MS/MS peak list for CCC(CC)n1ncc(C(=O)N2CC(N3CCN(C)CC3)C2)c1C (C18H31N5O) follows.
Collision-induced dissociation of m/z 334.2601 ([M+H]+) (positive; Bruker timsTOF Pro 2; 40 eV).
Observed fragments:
Major: m/z 109.040 / 139.124 / 179.119
Moderate: m/z 70.066 / 82.066 / 96.081 / 97.077 / 113.108 / 124.100 / 157.134
Minor: m/z 101.108 / 334.262
